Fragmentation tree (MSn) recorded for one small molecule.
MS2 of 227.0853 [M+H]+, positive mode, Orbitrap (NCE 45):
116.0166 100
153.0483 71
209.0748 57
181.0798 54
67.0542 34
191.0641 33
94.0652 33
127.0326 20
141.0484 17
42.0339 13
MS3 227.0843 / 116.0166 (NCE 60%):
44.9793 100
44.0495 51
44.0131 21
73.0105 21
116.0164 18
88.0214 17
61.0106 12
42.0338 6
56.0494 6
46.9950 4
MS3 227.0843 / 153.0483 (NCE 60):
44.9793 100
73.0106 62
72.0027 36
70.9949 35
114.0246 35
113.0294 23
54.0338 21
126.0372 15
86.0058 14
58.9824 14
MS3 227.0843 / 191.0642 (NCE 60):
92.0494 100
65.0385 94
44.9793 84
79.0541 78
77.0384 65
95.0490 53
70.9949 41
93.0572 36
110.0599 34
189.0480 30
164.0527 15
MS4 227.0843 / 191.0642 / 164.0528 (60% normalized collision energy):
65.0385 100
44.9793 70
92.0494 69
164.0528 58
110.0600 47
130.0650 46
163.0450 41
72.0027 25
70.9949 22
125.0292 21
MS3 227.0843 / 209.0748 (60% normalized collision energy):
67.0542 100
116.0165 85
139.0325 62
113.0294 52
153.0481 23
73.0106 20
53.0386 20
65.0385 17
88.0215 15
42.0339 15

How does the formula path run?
C10H15N2O2S+, minus C3H6O2 gives C7H9N2S+
C10H15N2O2S+, minus H4O2 gives C10H11N2S+, minus CHN gives C9H10NS+
C10H15N2O2S+, minus H2O gives C10H13N2OS+
Molecular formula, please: C10H14N2O2S
Structure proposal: Cc1csc(N2CCCC(C(=O)O)C2)n1
